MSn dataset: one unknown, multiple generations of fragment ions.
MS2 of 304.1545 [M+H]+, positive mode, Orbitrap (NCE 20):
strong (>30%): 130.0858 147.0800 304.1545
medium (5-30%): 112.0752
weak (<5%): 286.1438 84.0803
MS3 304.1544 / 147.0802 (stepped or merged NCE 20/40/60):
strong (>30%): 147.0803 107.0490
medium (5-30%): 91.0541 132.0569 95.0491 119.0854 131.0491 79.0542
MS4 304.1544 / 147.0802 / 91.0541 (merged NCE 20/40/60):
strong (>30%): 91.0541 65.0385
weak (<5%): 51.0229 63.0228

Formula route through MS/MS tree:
C17H22NO4+, minus C7H11NO3 gives C10H11O+, minus C3H4O gives C7H7+
{"formula": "C17H21NO4", "smiles": "O=C(O)C1CCCN(C(=O)C2CCCc3c(O)cccc32)C1"}
